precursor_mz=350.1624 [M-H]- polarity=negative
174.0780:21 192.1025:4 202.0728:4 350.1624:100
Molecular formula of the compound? C19H21N5O2. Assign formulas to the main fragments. 202.0728 C9H8N5O-, 192.1025 C11H14NO2-, 174.0780 C8H8N5-. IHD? 12. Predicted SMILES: CC(O)(CCc1ccccc1)C(=O)NCc1nc(-c2ccccn2)n[nH]1. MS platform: Orbitrap ID-X. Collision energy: NCE 20%.
